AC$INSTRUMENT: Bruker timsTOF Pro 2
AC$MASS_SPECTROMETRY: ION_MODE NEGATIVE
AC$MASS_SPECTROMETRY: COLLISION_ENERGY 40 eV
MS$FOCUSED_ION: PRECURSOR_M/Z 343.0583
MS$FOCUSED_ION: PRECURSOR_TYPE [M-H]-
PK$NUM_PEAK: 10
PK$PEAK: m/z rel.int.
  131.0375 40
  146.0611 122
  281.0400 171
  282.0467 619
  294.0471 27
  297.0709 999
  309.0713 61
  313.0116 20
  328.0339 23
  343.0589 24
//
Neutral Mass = 344.0653
Candidate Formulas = C17H16N2O2S2 (+0.7 ppm), C12H8F4N6O2 (+3.2 ppm), C11H18ClF5O2S (+5.7 ppm), C19H14F2O2S (-7.8 ppm); 119 CHNOPSFCl formulas within 10 ppm
Formula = C17H16N2O2S2
Groups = methoxy; thioether; benzene ring; thiophene; pyrimidine
Smiles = COc1cccc(Cc2nc3sc4c(c3c(=O)[nH]2)CCSC4)c1
